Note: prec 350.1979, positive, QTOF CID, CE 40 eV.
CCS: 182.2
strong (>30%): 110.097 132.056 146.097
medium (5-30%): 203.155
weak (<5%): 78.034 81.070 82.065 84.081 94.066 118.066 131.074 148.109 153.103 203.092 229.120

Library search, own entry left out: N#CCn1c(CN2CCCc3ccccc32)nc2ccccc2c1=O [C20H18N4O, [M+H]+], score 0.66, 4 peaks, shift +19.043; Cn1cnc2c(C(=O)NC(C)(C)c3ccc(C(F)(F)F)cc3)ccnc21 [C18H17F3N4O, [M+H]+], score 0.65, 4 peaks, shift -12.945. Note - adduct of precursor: [M+H]+. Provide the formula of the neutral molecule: C20H23N5O. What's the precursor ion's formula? C20H24N5O+. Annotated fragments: 203.155 C13H19N2+; 146.097 C10H12N+; 132.056 C7H6N3+; 131.074 C9H9N+; 110.097 C7H12N+; 84.081 C5H10N+; 81.070 C6H9+; 78.034 C5H4N+. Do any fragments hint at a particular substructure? 84.081 = tetrahydropyridinium (piperidine type). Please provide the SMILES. CC(c1nc(-c2cccnc2)no1)N1CCC(Nc2ccccc2)CC1.
